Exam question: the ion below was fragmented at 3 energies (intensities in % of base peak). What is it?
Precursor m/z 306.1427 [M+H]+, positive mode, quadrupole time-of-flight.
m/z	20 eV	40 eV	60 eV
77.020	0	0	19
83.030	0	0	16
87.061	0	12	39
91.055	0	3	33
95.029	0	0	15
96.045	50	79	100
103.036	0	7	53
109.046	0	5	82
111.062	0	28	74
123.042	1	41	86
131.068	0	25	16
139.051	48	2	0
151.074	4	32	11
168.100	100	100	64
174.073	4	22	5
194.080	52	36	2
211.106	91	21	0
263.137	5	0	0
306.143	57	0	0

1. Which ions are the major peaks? 211.106 C8H14F3N2O+, 194.080 C8H11F3NO+, 168.100 C7H13F3N+, 151.074 C7H10F3+, 139.051 C6H7N2O2+, 131.068 C7H9F2+, 123.042 C5H6F3+, 103.036 C5H5F2+
2. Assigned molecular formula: C13H18F3N3O2
3. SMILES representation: Cc1ocnc1CNC(=O)N1CCCC(CC(F)(F)F)C1
